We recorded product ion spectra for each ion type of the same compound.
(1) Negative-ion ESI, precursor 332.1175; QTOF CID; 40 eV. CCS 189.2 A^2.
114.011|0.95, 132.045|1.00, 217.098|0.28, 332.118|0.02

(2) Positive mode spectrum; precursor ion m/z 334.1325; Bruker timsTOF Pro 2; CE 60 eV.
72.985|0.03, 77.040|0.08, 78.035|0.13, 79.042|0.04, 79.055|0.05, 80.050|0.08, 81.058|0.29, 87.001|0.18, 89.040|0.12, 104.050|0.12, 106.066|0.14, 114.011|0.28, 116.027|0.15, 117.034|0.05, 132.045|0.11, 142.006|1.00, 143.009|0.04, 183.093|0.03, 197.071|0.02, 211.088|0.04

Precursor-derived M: 333.1248 from 332.1175 as [M-H]-; 333.1252 from 334.1325 as [M+H]+.
1. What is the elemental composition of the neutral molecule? C17H20ClN3O2
2. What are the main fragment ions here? from the [M+H]+ precursor, 142.006 C6H5ClNO+, 116.027 C5H7ClN+, 114.011 C5H5ClN+, 106.066 C7H8N+, 81.058 C5H7N+
3. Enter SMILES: Cc1ccc(NC(=O)c2cc(Cl)cn2C)cc1C(=O)NC(C)C
